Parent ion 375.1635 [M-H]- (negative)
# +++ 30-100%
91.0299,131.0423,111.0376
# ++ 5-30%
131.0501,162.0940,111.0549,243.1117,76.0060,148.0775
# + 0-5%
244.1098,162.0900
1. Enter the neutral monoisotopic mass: 376.1711
2. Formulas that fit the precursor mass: C19H22F2N4O2 (-0.8 ppm), C10H24F3N8O2P (-1.1 ppm), C16H31F3O2S2 (-2.6 ppm), C13H27ClF2N4O4 (+5.0 ppm), C15H26FN4O4P (+8.5 ppm); 86 CHNOPSFCl formulas within 10 ppm
3. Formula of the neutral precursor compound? C19H22F2N4O2
4. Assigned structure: Cn1cc(C(=O)NC2CCN(C(=O)CCc3ccccc3)C2)c(C(F)F)n1
5. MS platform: Bruker timsTOF Pro 2
6. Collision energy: 40 eV
7. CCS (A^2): 202.7
